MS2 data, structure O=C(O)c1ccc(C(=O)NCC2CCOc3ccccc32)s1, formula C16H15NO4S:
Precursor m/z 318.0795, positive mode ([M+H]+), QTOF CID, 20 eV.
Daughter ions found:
91.0548 7 C7H7+
119.0850 7 C9H11+
147.0814 100 C10H11O+
154.9806 45 C6H3O3S+
318.0801 28 C16H16NO4S+
CCS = 171.2
